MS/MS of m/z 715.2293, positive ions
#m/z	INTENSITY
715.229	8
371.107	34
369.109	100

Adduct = [2M+Na]+
Formula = C17H19ClN4O2
Instrument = Bruker timsTOF Pro 2
Collision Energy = 20 eV
Ccs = 253.2
